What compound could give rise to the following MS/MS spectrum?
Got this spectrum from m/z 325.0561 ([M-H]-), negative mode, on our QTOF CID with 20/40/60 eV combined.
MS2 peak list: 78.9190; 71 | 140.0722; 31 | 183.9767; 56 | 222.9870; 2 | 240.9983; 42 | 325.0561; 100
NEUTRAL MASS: 326.0630
PRECURSOR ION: C14H18BrN2O2-
FRAGMENTS: 240.9983 C9H10BrN2O-; 183.9767 C7H7BrN-; 140.0722 C7H10NO2-; 78.9190 Br-
DIAGNOSTIC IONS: 78.9190 = bromide
FORMULA: C14H19BrN2O2
RDBE: 6
GROUPS: amide, benzene ring, aryl bromide
SMILES: Brc1ccc(NC(=O)CNC(=O)C(C)CC)c(C)c1
